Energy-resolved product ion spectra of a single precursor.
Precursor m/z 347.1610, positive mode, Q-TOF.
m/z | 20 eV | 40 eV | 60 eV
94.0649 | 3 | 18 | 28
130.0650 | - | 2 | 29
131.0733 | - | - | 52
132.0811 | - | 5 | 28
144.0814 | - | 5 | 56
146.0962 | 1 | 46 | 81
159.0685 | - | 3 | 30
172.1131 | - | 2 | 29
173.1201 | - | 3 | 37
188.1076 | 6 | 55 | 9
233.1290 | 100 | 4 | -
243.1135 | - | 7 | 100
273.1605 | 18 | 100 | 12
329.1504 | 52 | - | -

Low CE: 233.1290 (C13H17N2O2+) most intense. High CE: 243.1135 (C14H15N2O2+) most intense.
1. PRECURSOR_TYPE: [M+H]+
2. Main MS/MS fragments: 329.1504 C18H21N2O4+; 273.1605 C16H21N2O2+; 243.1135 C14H15N2O2+; 233.1290 C13H17N2O2+; 188.1076 C12H14NO+; 173.1201 C12H15N+; 172.1131 C12H14N+; 159.0685 C10H9NO+
3. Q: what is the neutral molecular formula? C18H22N2O5
4. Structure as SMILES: CCC1(c2ccc(NC(=O)C(C)(C)C(=O)O)cc2)CCC(=O)NC1=O
5. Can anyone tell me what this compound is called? 2-{[4-(3-ethyl-2,6-dioxopiperidin-3-yl)phenyl]carbamoyl}-2,2-dimethylacetic acid
